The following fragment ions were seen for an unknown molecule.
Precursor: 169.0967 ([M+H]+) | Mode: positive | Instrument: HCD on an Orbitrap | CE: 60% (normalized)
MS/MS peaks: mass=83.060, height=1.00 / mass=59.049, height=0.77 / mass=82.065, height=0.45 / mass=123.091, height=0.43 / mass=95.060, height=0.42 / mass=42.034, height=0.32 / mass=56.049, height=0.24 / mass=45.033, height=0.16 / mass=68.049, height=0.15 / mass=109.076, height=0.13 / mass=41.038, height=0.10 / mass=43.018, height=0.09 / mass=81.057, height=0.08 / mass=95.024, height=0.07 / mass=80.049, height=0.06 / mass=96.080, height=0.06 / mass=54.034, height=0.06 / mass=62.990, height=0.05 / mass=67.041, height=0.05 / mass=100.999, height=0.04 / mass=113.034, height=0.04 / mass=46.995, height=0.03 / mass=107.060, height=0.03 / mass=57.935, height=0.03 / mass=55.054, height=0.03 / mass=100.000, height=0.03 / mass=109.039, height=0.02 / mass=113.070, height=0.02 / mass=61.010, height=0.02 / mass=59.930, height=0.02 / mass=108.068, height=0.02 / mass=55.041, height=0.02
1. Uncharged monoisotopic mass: 168.0899
2. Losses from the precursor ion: CH2O2 (formic acid (or H2O + CO)) to 123.091
3. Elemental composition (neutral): C8H12N2O2
4. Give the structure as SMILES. Cn1cc(C(C)(C)C(=O)O)cn1
